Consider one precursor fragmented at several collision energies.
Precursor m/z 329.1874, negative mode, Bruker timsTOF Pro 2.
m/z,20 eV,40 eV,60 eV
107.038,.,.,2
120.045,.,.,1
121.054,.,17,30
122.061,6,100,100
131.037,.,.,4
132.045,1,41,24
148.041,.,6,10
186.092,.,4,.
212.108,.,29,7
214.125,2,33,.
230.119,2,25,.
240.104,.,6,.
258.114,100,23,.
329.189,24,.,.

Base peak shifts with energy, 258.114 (C15H16NO3-) first, then 122.061 (C7H8NO-) at the top of the ramp.
- Which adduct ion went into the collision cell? [M-H]-
- MS2 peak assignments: 258.114 C15H16NO3-, 230.119 C14H16NO2-, 214.125 C14H16NO-, 212.108 C14H14NO-, 148.041 C8H6NO2-, 132.045 C8H6NO-, 122.061 C7H8NO-, 121.054 C7H7NO-
- Which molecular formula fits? C19H26N2O3
- Structure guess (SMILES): C1CCCC(C(=O)Nc2cc(C)ccc2O)C1C(=O)N1CCCC1
